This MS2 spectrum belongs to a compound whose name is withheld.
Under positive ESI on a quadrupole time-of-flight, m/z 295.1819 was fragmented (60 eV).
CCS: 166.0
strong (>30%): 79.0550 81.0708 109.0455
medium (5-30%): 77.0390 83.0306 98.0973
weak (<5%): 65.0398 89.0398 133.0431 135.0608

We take [M+H]+, so the intact neutral weighs 295.1819 - 1.0073 = 294.1746 Da.
Candidate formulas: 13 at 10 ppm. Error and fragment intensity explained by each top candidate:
C16H23FN2O2 +0.9 ppm, 100%
C13H24F2N2O3 -3.0 ppm, 94%
C19H22N2O +4.8 ppm, 58%
C9H20F2N8O +6.2 ppm, 94%
C16H26N2OS -6.7 ppm, 58%
best_formula=C16H23FN2O2 ppm_error=+0.9 rdbe=6
Major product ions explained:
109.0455 C7H6F+, loss of C9H18N2O2; fluorobenzyl
98.0973 C6H12N+, loss of C10H12FNO2
81.0708 C6H9+, loss of C10H15FN2O2
77.0390 C6H5+, loss of C10H19FN2O2; phenyl
These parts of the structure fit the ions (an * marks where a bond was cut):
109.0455 *Cc1cccc(F)c1
98.0973 *NCC1CCCC1*
81.0708 *CC1CCCC1*
77.0390 *c1cccc(*)c1
So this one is 1-[3-(3-fluorophenyl)propyl]-3-[(2-hydroxycyclopentyl)methyl]urea, C16H23FN2O2, with SMILES O=C(NCCCc1cccc(F)c1)NCC1CCCC1O.
